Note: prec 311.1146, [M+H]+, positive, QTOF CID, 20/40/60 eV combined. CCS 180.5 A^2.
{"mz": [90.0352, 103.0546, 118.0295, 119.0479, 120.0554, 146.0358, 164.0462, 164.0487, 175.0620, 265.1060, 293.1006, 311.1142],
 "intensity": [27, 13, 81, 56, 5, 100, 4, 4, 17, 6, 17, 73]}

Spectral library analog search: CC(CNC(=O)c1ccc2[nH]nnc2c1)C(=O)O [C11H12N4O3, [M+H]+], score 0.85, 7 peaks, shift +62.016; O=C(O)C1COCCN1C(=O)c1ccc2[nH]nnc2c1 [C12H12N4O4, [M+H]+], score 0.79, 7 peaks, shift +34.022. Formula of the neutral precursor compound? C16H14N4O3. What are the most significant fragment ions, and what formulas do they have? 175.0620 C8H7N4O+; 146.0358 C7H4N3O+; 120.0554 C6H6N3+; 119.0479 C8H7O+; 103.0546 C8H7+. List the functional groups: carboxylic acid, amide, benzene ring. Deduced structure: O=C(NCC(C(=O)O)c1ccccc1)c1ccc2[nH]nnc2c1.
